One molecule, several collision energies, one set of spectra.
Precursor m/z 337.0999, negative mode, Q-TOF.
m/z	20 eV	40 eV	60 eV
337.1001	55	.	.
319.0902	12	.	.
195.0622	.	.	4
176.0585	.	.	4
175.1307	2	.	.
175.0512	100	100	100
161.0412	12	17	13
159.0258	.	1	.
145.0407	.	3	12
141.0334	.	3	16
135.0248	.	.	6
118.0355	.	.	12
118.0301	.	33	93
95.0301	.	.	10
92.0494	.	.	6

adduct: [M-H]-
fragments: 319.0902 C19H12FN2O2-, 175.0512 C9H7N2O2-, 161.0412 C10H6FO-, 145.0407 C8H5N2O-, 141.0334 C10H5O-, 118.0301 C7H4NO-, 95.0301 C6H4F-
formula: C19H15FN2O3
smiles: CNC(=O)c1ccccc1NC(=O)c1ccc(-c2ccc(F)cc2)o1
